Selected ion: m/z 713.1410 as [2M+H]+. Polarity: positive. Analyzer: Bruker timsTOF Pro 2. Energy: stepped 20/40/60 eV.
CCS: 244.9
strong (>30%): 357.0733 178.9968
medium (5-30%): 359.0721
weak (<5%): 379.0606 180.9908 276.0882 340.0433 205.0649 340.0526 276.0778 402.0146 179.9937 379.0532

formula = C15H17FN2O3S2
rdbe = 8
smiles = NS(=O)(=O)CC1CCCN(C(=O)c2cc3c(F)cccc3s2)C1
